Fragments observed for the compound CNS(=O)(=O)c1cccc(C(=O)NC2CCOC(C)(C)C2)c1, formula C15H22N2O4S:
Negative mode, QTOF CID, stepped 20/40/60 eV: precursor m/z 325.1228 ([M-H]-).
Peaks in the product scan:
<mz>325.123 93.996 170.030 170.026 149.096 82.045</mz>
<intensity>1.00 0.41 0.07 0.05 0.04 0.03</intensity>
CCS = 188.6
